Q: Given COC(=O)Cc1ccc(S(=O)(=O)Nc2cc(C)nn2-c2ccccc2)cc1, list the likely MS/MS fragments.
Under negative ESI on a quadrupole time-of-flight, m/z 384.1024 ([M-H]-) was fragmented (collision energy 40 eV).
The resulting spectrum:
dominant: 213.0229	384.1019	149.0607
intermediate: 213.0669	171.0798	325.0886	165.0557	261.1271	172.0872
minor: 188.0715	320.1394	154.0089	228.0332	128.0508	117.0452	187.0637
Ion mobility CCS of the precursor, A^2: 193.1
